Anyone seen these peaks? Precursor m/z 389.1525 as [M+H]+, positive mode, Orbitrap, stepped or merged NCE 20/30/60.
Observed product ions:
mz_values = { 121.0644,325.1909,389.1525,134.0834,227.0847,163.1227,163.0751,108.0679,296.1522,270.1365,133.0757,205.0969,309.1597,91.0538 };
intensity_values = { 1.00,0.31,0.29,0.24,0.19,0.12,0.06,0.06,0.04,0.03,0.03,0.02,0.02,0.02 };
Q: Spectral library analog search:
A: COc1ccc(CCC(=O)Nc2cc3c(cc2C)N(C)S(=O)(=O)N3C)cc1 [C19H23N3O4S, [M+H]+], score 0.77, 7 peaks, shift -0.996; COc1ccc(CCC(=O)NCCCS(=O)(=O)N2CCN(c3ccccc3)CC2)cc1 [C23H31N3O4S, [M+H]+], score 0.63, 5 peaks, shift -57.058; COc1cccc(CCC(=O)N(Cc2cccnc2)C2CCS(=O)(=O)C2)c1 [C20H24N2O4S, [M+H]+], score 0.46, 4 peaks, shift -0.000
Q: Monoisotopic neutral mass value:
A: 388.1457
Q: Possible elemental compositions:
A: C18H26F2N2OS2 (-0.6 ppm), C20H24N2O4S (-1.2 ppm), C18H18F2N6O2 (-1.8 ppm), C15H27F2O7P (-2.6 ppm), C16H27ClF2O6 (-3.1 ppm); 64 CHNOPSFCl formulas within 5 ppm
Q: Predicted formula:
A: C20H24N2O4S
Q: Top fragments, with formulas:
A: 325.1909 C20H25N2O2+, 134.0834 C8H10N2+, 121.0644 C8H9O+
Q: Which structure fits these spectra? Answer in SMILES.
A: COc1ccc(CCC(=O)Nc2ccc(N3CCCCS3(=O)=O)cc2)cc1
